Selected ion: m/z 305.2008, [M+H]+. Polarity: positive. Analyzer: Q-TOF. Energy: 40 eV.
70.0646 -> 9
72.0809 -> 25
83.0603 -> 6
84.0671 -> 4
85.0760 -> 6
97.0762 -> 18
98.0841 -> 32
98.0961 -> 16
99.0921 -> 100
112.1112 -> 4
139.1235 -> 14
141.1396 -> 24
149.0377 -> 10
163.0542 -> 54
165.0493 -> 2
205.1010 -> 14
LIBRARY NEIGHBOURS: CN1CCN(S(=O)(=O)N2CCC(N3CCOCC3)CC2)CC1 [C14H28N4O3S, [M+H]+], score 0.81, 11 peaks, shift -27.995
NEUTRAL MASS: 304.1933
CANDIDATE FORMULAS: C13H28N4O2S (+0.7 ppm), C21H24N2 (-1.4 ppm), C18H25FN2O (-5.2 ppm), C13H25FN4O3 (+8.1 ppm), C9H24N10S (+9.6 ppm); 12 CHNOPSFCl formulas within 10 ppm
FORMULA: C13H28N4O2S
SMILES: CC(C)CN1CCN(S(=O)(=O)N2CCN(C)CC2)CC1
